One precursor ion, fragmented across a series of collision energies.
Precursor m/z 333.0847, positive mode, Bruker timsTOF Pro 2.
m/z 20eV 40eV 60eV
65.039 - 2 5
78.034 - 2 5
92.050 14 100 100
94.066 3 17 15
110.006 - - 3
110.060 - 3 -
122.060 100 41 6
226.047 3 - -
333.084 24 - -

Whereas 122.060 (C7H8NO+) is the most intense fragment under gentle conditions, 92.050 (C6H6N+) prevails under harsh ones.
1. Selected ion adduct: [M+H]+
2. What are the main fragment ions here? 122.060 C7H8NO+, 94.066 C6H8N+, 92.050 C6H6N+
3. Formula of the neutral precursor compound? C15H16N4OS2
4. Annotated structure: CCn1c(SCc2cccnc2OC)nnc1-c1cccs1
